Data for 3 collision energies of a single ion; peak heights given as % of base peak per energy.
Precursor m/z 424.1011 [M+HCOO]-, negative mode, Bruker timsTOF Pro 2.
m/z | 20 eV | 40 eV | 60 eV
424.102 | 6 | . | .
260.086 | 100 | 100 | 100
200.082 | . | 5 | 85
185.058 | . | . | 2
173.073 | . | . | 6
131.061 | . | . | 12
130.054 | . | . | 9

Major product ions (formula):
260.086 C13H14N3OS-, 200.082 C11H10N3O-, 131.061 C8H7N2-
What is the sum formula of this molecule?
C17H21N3O3S2
Proposed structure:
Cc1nc2cc(C(=O)N3CCSCC3)ccc2n1C1CCS(=O)(=O)C1
